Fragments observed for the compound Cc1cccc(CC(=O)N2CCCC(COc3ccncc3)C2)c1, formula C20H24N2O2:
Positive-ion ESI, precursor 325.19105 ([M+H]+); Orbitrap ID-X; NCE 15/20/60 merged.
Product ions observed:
(44.04958, 34) C2H6N+,(69.06997, 4) C5H9+,(98.09650, 26) C6H12N+,(105.07027, 16) C8H9+,(146.09684, 4) C10H12N+,(174.09137, 3) C11H12NO+,(230.15392, 100) C15H20NO+,(325.19104, 15) C20H25N2O2+.
